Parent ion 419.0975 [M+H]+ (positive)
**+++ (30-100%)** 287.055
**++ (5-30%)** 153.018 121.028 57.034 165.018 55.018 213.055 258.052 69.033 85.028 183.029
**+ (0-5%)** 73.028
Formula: C20H18O10
Class: Flavonoids / Flavonoid glycosides
Groups: phenol, alcohol, benzene ring
Smiles: O=c1c(OC2OC(CO)C(O)C2O)c(-c2ccc(O)cc2)oc2cc(O)cc(O)c12
Name: Juglanin
Instrument: Orbitrap ID-X
Collision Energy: NCE 60%
